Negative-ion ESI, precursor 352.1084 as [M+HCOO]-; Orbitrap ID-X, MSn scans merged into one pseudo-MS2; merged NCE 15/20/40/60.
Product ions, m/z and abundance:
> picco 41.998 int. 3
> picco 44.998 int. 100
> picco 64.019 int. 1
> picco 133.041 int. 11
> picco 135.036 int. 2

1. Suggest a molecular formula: C13H17N5O2S
2. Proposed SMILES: CN(C1CCN(c2ncnc3ncccc23)C1)S(C)(=O)=O
